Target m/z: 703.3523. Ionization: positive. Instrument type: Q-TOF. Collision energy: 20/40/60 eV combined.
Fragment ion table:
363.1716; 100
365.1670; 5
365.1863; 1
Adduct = [2M+Na]+
Formula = C17H28N2O3S
Fragments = 363.1716 C17H28N2NaO3S+
